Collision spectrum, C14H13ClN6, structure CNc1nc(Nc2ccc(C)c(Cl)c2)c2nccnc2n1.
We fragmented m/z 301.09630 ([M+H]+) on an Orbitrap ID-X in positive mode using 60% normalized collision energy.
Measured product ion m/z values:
intense (above 30% of base peak) at m/z 133.05048, 284.07019.
moderate (5-30%) at m/z 106.03953, 107.07256, 125.01485, 142.04156, 160.06134, 301.09641.
